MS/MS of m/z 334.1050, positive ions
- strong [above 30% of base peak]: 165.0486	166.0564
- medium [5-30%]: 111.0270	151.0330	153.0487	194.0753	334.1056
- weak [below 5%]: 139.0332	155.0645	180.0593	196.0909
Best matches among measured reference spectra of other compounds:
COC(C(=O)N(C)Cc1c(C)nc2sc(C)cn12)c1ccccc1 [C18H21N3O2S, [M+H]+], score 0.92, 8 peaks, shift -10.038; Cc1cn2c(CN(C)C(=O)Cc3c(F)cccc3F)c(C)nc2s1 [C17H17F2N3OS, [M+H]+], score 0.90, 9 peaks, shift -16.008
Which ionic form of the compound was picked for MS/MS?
[M+H]+
Mass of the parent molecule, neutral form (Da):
333.0970
Which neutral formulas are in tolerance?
C16H19N3OS2 (+2.3 ppm), C8H21ClN5O5P (+2.5 ppm), C12H19ClF3NO4 (+6.8 ppm); 70 CHNOPSFCl formulas within 10 ppm
Formula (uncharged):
C16H19N3OS2
Inferred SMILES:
Cc1cn2c(CN(C)C(=O)C(C)c3cccs3)c(C)nc2s1
Instrument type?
Bruker timsTOF Pro 2
Collision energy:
40 eV
Collision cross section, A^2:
172.7
